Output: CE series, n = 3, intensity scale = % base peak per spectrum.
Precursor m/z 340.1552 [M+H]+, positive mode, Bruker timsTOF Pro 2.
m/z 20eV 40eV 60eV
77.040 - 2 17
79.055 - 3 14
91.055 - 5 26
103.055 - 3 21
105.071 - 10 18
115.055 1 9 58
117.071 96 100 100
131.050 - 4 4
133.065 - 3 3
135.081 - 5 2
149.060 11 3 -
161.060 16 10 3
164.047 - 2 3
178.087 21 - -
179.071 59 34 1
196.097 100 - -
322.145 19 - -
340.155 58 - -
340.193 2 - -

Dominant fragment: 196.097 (C10H14NO3+) at low energy, 117.071 (C9H9+) at high energy.
{"fragments": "322.145 C20H20NO3+, 196.097 C10H14NO3+, 179.071 C10H11O3+, 178.087 C10H12NO2+, 161.060 C10H9O2+, 149.060 C9H9O2+, 117.071 C9H9+, 115.055 C9H7+", "formula": "C20H21NO4", "name": "4-{2-[(2,3-dihydro-1H-inden-1-yl)formamido]ethyl}-3-methoxybenzoic acid", "smiles": "COc1cc(C(=O)O)ccc1CCNC(=O)C1CCc2ccccc21"}
